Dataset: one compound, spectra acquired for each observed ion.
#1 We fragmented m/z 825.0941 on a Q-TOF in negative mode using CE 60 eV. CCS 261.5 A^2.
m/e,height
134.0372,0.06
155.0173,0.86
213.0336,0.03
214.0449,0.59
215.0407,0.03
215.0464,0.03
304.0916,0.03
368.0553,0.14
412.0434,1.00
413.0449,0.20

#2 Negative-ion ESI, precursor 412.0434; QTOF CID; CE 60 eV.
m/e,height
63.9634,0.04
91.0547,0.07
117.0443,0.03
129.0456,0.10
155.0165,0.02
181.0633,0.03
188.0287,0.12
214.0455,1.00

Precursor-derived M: 413.0507 from 825.0941 as [2M-H]-; 413.0507 from 412.0434 as [M-H]-.
Top-ranked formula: C19H15N3O4S2
Main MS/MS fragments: from the [M-H]- precursor, 214.0455 C11H8N3S-; 91.0547 C7H7-; 63.9634 O2S-
Enter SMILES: Cc1ccc(C(=O)O)cc1S(=O)(=O)Nc1ccc(-c2cn3ccsc3n2)cc1
Name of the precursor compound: 3-[(4-{imidazo[2,1-b][1,3]thiazol-6-yl}phenyl)sulfamoyl]-4-methylbenzoic acid
